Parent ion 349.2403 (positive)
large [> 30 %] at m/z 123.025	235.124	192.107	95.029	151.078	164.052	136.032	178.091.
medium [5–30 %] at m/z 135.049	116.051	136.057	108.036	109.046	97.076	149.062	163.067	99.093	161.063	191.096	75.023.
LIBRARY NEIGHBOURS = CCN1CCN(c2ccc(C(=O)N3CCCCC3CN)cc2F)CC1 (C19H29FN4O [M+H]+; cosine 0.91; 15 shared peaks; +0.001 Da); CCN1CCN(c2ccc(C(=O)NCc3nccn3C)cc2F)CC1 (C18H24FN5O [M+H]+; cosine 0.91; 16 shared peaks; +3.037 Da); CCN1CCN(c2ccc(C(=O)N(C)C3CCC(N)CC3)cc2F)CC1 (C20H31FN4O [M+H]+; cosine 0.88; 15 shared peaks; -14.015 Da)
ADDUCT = [M+H]+
NEUTRAL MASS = 348.2325
FORMULA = C19H29FN4O
PRECURSOR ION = C19H30FN4O+
SMILES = CCN1CCN(c2ccc(C(=O)N(C)C3CCNCC3)cc2F)CC1
INSTRUMENT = Bruker timsTOF Pro 2
COLLISION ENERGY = 60 eV
CCS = 282.0
